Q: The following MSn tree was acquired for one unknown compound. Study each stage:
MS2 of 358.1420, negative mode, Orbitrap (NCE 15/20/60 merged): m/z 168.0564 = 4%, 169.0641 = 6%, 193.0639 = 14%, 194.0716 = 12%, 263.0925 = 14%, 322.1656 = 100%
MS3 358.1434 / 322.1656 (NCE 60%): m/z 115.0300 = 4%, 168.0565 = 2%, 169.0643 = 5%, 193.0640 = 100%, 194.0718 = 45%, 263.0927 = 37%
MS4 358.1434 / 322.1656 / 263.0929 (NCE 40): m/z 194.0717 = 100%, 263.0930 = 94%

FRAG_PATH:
C18H21ClN5O-, minus ClH gives C18H20N5O-, minus C3H9N gives C15H11N4O-
{"adduct": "[M+Cl]-", "formula": "C18H21N5O", "smiles": "CC(CN(C)C)NC(=O)c1cccc2[nH]c(-c3ccncc3)nc12"}
